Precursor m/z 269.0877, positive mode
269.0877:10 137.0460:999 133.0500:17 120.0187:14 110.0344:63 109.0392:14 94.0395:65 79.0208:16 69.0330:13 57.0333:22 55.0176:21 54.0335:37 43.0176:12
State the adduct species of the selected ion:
[M+H]+
Enter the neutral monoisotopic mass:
268.0808
Candidate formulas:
C10H12N4O5 (-1.3 ppm), C12H19Cl2FO (+2.7 ppm), C5H12F4N4O4 (+3.6 ppm), C9H16O9 (+3.7 ppm), C11H16N4S2 (-4.5 ppm); 14 CHNOPSFCl formulas within 5 ppm
Which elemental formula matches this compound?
C10H12N4O5
Functional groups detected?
alcohol, pyrazole, pyrimidine
Chemical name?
(2R,3S,4R,5R)-2-(hydroxymethyl)-5-(4-hydroxypyrazolo[3,4-d]pyrimidin-1-yl)oxolane-3,4-diol
Structural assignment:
n1(C2OC(CO)C(O)C2O)ncc2c(O)ncnc21
Which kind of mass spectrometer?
Orbitrap ID-X
Collision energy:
stepped or merged NCE 15/20/60
